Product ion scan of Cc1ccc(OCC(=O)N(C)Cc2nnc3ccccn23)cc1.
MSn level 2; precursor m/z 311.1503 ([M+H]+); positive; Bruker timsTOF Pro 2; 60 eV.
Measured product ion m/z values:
133.0639	100	C9H9O+
93.0452	82
120.0560	66	C6H6N3+
91.0546	65	C7H7+
160.0511	34	C8H6N3O+
132.0562	25	C7H6N3+
78.0343	20
161.0829	10	C8H9N4+
79.0418	7
77.0391	6	C6H5+
105.0450	3
104.0495	2
CCS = 165.9
